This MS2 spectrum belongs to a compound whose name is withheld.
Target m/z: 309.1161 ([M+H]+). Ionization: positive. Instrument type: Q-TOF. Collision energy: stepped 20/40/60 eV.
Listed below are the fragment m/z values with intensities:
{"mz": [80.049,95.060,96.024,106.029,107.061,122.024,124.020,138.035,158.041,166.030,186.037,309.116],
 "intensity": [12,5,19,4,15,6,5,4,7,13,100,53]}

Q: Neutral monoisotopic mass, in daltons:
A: 308.1085
Q: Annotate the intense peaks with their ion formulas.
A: 186.037 C8H6F2NO2+, 166.030 C8H5FNO2+, 158.041 C7H6F2NO+, 107.061 C6H7N2+, 80.049 C5H6N+
Q: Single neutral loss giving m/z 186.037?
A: C6H9N3
Q: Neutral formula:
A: C14H14F2N4O2
Q: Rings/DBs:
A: 9
Q: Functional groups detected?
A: amide, pyridine, pyrazole
Q: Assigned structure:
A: O=C(c1cccnc1OCC(F)F)N1CCc2[nH]ncc2C1
